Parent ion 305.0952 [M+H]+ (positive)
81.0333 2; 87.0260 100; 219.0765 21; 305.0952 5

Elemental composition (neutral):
C15H16N2O3S
Top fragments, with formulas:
219.0765 C11H11N2O3+, 87.0260 C4H7S+
Propose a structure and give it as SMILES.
O=C(NCc1ccco1)c1ccnc(OC2CCSC2)c1
MS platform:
Orbitrap ID-X
CE:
15% (normalized)
